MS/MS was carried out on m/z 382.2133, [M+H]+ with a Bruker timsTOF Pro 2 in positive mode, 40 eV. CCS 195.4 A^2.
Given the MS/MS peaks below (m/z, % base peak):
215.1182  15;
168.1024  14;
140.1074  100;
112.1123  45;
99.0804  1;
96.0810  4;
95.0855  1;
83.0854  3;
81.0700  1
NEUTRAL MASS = 381.2052
FORMULA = C22H27N3O3
RDBE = 11
SMILES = Cc1cccc(Oc2ncccc2NC(=O)CN2CCCCCCC2=O)c1C
